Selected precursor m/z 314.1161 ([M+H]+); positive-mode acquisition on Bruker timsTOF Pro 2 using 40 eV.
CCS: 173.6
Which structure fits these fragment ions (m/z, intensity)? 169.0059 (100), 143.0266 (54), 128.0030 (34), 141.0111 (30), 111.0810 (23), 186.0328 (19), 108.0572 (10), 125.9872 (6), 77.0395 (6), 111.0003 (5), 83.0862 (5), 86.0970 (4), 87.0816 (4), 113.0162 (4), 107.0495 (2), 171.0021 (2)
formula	C15H20ClNO4
name	3-[(4-chloro-3-methoxyphenyl)formamido]-3,4-dimethylpentanoic acid
smiles	COc1cc(C(=O)NC(C)(CC(=O)O)C(C)C)ccc1Cl
